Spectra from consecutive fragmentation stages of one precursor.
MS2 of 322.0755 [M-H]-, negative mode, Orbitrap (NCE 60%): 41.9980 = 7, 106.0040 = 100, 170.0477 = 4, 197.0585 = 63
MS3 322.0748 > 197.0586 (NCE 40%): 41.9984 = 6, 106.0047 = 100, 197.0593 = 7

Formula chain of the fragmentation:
C18H13ClN3O- -(C7H6Cl)-> C11H7N3O-
Composition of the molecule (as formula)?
C18H14ClN3O
Translate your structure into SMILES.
Cc1cccc(-c2nc(C#N)c(NCc3ccccc3Cl)o2)c1
